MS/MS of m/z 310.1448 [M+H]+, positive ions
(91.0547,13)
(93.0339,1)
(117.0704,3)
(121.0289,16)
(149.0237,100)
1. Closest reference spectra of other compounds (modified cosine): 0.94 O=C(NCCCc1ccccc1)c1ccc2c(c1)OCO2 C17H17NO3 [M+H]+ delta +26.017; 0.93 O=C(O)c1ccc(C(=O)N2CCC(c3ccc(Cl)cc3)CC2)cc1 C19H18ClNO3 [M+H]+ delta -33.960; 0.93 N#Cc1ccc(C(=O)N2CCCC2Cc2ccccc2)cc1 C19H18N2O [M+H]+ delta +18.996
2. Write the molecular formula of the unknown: C19H19NO3
3. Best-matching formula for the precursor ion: C19H20NO3+
4. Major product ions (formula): 149.0237 C8H5O3+, 121.0289 C7H5O2+, 91.0547 C7H7+
5. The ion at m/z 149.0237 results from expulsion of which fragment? C11H15N
6. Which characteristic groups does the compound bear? carboxylic acid; amide; benzene ring; piperidine
7. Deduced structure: C1CCC(c2ccccc2)CN1C(=O)c1ccc(C(=O)O)cc1
8. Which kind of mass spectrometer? Bruker timsTOF Pro 2
9. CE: 40 eV
